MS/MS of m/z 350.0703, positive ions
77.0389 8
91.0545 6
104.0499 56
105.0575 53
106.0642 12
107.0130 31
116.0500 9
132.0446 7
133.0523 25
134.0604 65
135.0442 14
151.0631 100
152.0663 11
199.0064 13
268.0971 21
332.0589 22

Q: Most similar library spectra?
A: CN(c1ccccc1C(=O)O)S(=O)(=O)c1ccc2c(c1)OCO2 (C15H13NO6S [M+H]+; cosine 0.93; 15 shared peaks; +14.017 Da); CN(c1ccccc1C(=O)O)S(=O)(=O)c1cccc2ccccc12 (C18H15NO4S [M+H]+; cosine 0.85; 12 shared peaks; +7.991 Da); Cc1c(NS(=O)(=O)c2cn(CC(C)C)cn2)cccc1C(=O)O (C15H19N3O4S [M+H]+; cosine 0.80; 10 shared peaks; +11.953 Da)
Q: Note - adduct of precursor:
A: [M+H]+
Q: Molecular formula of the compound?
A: C16H15NO6S
Q: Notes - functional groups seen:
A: carboxylic acid; aniline nitrogen; sulfonamide; benzene ring
Q: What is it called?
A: 2-(N-methyl-2,3-dihydro-1,4-benzodioxine-5-sulfonamido)benzoic acid
Q: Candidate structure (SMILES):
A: CN(c1ccccc1C(=O)O)S(=O)(=O)c1cccc2c1OCCO2
Q: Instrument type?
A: Bruker timsTOF Pro 2
Q: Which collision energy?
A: stepped 20/40/60 eV
Q: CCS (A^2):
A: 166.8
